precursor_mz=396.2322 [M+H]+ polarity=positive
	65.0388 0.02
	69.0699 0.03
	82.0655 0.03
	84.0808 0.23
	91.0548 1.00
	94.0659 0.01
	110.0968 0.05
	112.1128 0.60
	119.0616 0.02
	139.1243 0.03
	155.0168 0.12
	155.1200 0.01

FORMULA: C20H33N3O3S
DIAGNOSTIC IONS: 84.0808 = tetrahydropyridinium (piperidine type)
GROUPS: amide, tertiary amine, sulfonamide, benzene ring, piperidine
NAME: N-(1-ethylpiperidin-4-yl)-4-methyl-2-(4-methylbenzenesulfonamido)pentanamide
SMILES: CCN1CCC(NC(=O)C(CC(C)C)NS(=O)(=O)c2ccc(C)cc2)CC1
INSTRUMENT: Bruker timsTOF Pro 2
COLLISION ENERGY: 60 eV
CCS: 196.8
